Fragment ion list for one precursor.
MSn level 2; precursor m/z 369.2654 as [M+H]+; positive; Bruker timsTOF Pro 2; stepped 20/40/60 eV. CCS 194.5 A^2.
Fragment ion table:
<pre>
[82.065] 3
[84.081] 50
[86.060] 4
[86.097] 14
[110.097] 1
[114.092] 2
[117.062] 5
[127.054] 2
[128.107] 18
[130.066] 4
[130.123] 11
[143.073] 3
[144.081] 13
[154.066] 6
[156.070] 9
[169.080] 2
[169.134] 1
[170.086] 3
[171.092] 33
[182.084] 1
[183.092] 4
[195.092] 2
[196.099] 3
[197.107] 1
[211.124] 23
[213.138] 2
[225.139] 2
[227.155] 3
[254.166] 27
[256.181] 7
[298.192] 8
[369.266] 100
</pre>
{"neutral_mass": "368.2576", "fragments": "254.166 C16H20N3+; 211.124 C14H15N2+; 171.092 C11H11N2+; 156.070 C10H8N2+; 130.123 C7H16NO+; 128.107 C7H14NO+; 86.097 C5H12N+; 84.081 C5H10N+", "formula": "C22H32N4O", "groups": "alcohol; tertiary amine; benzene ring; pyrazole", "smiles": "CN(CC(O)CN1Cc2cnn(-c3ccccc3)c2CC(C)(C)C1)C1CC1"}
